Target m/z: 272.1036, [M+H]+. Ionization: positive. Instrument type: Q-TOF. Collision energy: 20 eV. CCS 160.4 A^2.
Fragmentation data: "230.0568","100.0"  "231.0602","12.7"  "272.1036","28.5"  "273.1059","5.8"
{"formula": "C14H13N3O3", "precursor_ion": "C14H14N3O3+", "fragments": "230.0568 C11H8N3O3+", "groups": "carboxylic acid, pyridine, furan, pyrazole", "smiles": "CC(C)n1ncc2c(C(=O)O)cc(-c3ccco3)nc21"}
